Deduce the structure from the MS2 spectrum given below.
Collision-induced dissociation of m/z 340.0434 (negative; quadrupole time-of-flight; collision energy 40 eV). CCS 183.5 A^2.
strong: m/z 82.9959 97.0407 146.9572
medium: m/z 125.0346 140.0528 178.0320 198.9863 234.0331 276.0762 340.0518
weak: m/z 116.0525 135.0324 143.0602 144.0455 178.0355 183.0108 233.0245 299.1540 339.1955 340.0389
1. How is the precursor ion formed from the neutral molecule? [M-H]-
2. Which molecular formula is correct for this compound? C13H15N3O4S2
3. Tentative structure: CC1CC(NC(=O)c2cc(O)n(C)n2)c2ccsc2S1(=O)=O
